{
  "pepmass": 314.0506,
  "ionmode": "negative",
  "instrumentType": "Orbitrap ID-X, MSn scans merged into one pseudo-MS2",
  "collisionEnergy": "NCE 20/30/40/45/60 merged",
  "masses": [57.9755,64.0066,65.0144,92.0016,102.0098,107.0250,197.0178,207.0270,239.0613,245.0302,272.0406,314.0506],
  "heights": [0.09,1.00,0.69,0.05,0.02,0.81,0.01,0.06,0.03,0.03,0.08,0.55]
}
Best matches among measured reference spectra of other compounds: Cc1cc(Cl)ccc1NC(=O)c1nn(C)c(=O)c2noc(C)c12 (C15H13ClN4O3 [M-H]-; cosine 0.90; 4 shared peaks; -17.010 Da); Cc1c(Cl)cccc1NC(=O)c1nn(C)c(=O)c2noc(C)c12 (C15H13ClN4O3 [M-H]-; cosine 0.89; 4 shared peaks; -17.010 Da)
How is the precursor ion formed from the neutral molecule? [M-H]-
Composition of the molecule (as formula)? C14H10FN5OS
What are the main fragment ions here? 272.0406 C12H7FN5S-
SMILES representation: Cc1oncc1-c1nn2c(Cc3ccccc3F)nnc2s1
